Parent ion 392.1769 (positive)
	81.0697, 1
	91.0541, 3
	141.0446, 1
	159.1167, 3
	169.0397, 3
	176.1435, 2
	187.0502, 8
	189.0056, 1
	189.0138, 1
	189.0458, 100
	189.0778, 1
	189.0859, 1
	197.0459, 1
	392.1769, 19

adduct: [M+H]+
candidate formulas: C23H22FN3O2 (0.0 ppm), C15H32ClFNO5P (+1.4 ppm), C13H28F3N5OS2 (+2.3 ppm); 50 CHNOPSFCl formulas within 5 ppm
formula: C23H22FN3O2
precursor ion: C23H23FN3O2+
groups: amide, benzene ring, pyridine, aryl fluoride
smiles: O=C(NCC1(c2ccccc2)CCCC1)C(=O)Nc1cnc2c(F)cccc2c1
instrument: Orbitrap ID-X
collision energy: NCE 20/30/60 merged
